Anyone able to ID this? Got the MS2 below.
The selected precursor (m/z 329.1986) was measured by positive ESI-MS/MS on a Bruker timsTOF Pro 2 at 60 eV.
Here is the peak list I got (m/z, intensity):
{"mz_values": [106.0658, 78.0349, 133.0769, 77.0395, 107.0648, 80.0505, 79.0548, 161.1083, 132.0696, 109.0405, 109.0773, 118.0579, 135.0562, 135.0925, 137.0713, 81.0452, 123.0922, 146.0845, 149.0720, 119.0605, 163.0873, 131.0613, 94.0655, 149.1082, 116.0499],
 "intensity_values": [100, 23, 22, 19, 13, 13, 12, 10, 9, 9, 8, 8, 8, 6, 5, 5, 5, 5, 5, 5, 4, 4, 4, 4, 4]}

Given [M+H]+, one obtains M = 329.1986 - 1.0073 = 328.1913 Da.
formula_candidates=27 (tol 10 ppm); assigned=C18H24N4O2; error=+4.3 ppm; rdbe=9
Fragments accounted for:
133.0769 C8H9N2+, loss of C10H16N2O2
106.0658 C7H8N+, loss of C11H17N3O2
80.0505 C5H6N+, loss of C13H19N3O2
78.0349 C5H4N+, loss of C13H21N3O2
77.0395 C6H5+, loss of C12H20N4O2
Everything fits CCn1cc(C(=O)NC(C)c2cccnc2)c(C2CCOCC2)n1, a C18H24N4O2 molecule.
